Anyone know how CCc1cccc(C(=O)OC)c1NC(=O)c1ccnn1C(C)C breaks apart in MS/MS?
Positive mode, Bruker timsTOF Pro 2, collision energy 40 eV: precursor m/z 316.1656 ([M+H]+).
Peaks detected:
m/e	abundance	ion
95.0243	100	C4H3N2O+
242.0933	67	C13H12N3O2+
156.0449	53	C10H6NO+
224.0820	30	C13H10N3O+
174.0554	17	C10H8NO2+
167.0732	14
196.0825	14
168.0802	10
178.0654	7
148.0759	6	C9H10NO+
222.0669	6	C13H8N3O+
